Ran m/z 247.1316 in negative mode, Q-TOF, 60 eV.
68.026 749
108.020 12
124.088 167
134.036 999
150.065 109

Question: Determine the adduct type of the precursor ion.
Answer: [M-H]-
Question: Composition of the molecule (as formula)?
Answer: C11H16N6O
Question: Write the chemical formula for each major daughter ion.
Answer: 134.036 C6H4N3O-, 124.088 C6H10N3-, 68.026 C2H2N3-
Question: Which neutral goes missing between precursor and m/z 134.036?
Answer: C5H11N3
Question: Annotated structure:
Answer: CC(C)c1cc(NC(=O)C(C)n2cncn2)[nH]n1
